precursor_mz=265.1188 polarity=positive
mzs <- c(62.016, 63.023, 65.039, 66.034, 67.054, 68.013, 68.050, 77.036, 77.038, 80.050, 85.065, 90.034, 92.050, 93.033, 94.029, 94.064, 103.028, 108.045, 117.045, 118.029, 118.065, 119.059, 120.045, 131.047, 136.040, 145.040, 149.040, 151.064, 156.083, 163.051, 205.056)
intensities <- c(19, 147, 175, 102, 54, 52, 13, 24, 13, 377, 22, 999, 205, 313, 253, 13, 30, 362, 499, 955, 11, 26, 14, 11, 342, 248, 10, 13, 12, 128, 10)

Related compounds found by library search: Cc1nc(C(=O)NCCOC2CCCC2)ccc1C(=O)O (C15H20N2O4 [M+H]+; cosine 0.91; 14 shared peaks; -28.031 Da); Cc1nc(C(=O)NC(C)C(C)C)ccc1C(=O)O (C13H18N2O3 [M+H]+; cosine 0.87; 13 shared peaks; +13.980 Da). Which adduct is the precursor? [M+H]+. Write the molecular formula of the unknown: C13H16N2O4. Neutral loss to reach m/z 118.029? C6H13NO3. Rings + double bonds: 7. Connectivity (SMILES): Cc1nc(C(=O)NC2(C)CCOC2)ccc1C(=O)O. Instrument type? Bruker timsTOF Pro 2. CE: 60 eV. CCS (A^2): 160.2.
